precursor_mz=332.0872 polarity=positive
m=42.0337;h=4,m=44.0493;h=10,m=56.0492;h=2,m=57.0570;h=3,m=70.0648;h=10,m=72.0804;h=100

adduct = [M+H]+
candidate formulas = C12H17ClF3NO4 (+0.3 ppm), C18H18ClNOS (+0.5 ppm), C15H13N3O6 (-1.5 ppm); 33 CHNOPSFCl formulas within 5 ppm
formula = C18H18ClNOS
fragments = 72.0804 C4H10N+; 70.0648 C4H8N+; 57.0570 C3H7N+; 44.0493 C2H6N+; 42.0337 C2H4N+
rdbe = 10
smiles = CN(C)CCOC1=Cc2ccccc2Sc2ccc(Cl)cc21
name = zotepine
instrument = Orbitrap ID-X
collision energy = 60% (normalized)
